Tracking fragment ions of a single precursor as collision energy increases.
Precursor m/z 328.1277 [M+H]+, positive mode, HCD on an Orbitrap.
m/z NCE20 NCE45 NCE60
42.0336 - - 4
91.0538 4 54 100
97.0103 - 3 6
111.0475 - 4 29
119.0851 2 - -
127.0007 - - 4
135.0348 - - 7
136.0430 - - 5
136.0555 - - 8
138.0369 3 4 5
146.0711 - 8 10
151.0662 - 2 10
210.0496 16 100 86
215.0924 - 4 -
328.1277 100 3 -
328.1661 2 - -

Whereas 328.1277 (C18H19FN3S+) is the most intense fragment under gentle conditions, 91.0538 (C7H7+) prevails under harsh ones.
FRAGMENTS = 210.0496 C9H9FN3S+; 91.0538 C7H7+
FORMULA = C18H18FN3S
SMILES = Cc1nnc(SCCCc2ccccc2)n1-c1ccc(F)cc1
